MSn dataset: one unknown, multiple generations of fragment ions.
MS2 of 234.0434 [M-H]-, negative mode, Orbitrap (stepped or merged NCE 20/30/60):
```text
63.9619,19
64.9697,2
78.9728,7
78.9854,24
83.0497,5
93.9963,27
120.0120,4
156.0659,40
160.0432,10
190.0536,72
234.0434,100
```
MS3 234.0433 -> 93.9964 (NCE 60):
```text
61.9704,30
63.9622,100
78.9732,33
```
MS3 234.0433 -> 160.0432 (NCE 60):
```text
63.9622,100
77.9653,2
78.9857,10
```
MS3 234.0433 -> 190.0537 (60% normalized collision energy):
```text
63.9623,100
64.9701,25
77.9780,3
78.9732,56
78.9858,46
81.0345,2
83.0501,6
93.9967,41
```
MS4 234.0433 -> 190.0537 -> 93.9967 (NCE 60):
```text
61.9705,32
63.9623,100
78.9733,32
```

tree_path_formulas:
C8H12NO5S- -(C7H8O3)-> CH4NO2S-
C8H12NO5S- -(C2H2O3)-> C6H10NO2S-
C8H12NO5S- -(CO2)-> C7H12NO3S- -(C6H8O)-> CH4NO2S-
1. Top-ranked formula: C8H13NO5S
2. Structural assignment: CS(=O)(=O)N1CC2COCC2(C(=O)O)C1
